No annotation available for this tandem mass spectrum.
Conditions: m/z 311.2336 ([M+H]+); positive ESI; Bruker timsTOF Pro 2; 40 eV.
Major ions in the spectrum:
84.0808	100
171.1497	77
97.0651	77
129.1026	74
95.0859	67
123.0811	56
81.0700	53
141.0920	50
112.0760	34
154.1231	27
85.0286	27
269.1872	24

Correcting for [M+H]+, the parent compound comes out at 311.2336 - 1.0073 = 310.2263 Da.
Within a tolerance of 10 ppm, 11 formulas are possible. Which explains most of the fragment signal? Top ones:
C10H30N8OS 0.0 ppm, 49%
C17H30N2O3 +2.2 ppm, 100%
C15H27FN6 -5.8 ppm, 63%
The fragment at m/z 123.0811 argues against C15H27FN6, since only C17H30N2O3 gives a fit, namely C8H11O+.
best_formula=C17H30N2O3 ppm_error=+2.2 rdbe=4
Given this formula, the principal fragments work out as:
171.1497 C9H19N2O+, loss of C8H12O2
129.1026 C6H13N2O+, loss of C11H18O2
123.0811 C8H11O+, loss of C9H20N2O2
97.0651 C6H9O+, loss of C11H22N2O2
95.0859 C7H11+, loss of C10H20N2O3
84.0808 C5H10N+, loss of C12H21NO3
81.0700 C6H9+, loss of C11H22N2O3
The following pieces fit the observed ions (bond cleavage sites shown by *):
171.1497 *N1CC(C)C(N2CCOCC2)C1
97.0651 *CC1CCCCO1
84.0808 *C1CN(*)CC1C
ID: CC1CN(C(=O)CCC2CCCCO2)CC1N1CCOCC1  FORMULA: C17H30N2O3
